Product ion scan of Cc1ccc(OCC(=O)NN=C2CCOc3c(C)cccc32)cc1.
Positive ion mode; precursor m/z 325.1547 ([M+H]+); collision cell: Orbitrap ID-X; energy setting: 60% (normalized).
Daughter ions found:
BIG PEAKS [>30%]: 160.075 [C10H10NO+],175.087 [C10H11N2O+]
MID-SIZE PEAKS [5-30%]: 79.054 [C6H7+],91.054 [C7H7+],93.070 [C7H9+],105.070 [C8H9+],107.049 [C7H7O+],121.065 [C8H9O+],132.044 [C8H6NO+],133.052 [C8H7NO+],133.064 [C9H9O+],145.065 [C10H9O+],146.060 [C9H8NO+],159.068 [C10H9NO+],161.083 [C10H11NO+],174.091,187.075,189.102 [C11H13N2O+],190.073 [C10H10N2O2+],217.097 [C12H13N2O2+]
